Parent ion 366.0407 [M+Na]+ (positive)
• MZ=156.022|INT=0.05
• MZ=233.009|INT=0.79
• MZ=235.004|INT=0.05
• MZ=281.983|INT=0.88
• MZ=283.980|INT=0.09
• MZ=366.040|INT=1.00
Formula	C15H15F2NO2S2
Fragments	281.983 C10H7F2NNaOS2+
Name	4-(2,6-difluorophenyl)-2-[(oxane-4-sulfinyl)methyl]-1,3-thiazole
Smiles	O=S(Cc1nc(-c2c(F)cccc2F)cs1)C1CCOCC1
Instrument	Bruker timsTOF Pro 2
Collision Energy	20/40/60 eV combined
Ccs	179.0
